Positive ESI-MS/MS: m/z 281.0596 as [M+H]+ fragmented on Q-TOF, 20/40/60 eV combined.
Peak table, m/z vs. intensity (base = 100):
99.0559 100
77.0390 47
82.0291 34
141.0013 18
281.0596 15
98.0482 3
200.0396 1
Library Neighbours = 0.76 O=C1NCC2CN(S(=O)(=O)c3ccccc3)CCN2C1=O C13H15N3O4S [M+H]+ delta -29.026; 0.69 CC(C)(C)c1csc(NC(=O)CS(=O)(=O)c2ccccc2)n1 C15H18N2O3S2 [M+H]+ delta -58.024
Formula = C12H12N2O4S
Rdbe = 8
Groups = amide, sulfone, benzene ring
Smiles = Cc1cc(NC(=O)CS(=O)(=O)c2ccccc2)on1
Name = 2-(benzenesulfonyl)-N-(3-methyl-1,2-oxazol-5-yl)acetamide
